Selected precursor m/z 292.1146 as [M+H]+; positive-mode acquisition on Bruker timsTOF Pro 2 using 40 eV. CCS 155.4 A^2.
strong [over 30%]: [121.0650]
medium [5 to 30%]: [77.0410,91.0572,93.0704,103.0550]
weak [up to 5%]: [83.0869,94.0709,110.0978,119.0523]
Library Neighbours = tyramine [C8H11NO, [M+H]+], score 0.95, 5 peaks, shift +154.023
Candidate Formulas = C10H21Cl2F2N3 (-2.5 ppm), C13H16F3NO3 (-3.1 ppm), C11H16ClF2N5 (+3.8 ppm), C12H22NO3PS (+5.2 ppm); 33 CHNOPSFCl formulas within 10 ppm
Formula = C13H16F3NO3
Fragments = 121.0650 C8H9O+, 93.0704 C7H9+, 91.0572 C4H8FO+
Groups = amide, furan, trifluoromethyl
Smiles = CC(OCC(F)(F)F)C(=O)NC1CCCc2occc21
